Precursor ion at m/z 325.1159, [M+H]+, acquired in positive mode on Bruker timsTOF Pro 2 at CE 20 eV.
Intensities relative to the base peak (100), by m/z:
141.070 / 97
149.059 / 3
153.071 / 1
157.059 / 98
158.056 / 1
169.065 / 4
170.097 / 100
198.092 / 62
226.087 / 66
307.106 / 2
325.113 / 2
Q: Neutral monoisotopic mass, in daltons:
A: 324.1086
Q: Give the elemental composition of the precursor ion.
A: C16H16F3N2O2+
Q: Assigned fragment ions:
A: 170.097 C12H12N+, 157.059 C4H8F3N2O+, 141.070 C11H9+
Q: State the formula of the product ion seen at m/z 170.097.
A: C12H12N+
Q: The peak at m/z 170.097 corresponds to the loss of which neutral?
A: C4H4F3NO2
Q: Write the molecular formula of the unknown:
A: C16H15F3N2O2
Q: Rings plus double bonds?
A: 9
Q: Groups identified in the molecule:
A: amide, benzene ring, trifluoromethyl
Q: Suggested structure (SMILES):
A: C(NC(=O)CNC(=O)Cc1ccc2ccccc2c1)C(F)(F)F
